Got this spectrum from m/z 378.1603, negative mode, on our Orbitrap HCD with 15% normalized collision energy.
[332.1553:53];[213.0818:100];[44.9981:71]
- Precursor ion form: [M+HCOO]-
- Give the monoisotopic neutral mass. 333.1623
- Possible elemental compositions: C16H23N5OS (-0.7 ppm), C16H29ClNO2P (-1.0 ppm), C18H24ClN3O (+3.9 ppm), C13H24FN5O2S (-4.1 ppm), C11H18F3N9 (-4.9 ppm); 17 CHNOPSFCl formulas within 5 ppm
- Elemental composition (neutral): C16H23N5OS
- Formula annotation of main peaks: 332.1553 C16H22N5OS-; 213.0818 C8H13N4OS-
- Which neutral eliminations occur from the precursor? CH2O2 (formic acid from the adduct) to 332.1553
- What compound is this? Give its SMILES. Cc1ccc(CNn2cnnc2SCC(=O)NC(C)(C)C)cc1
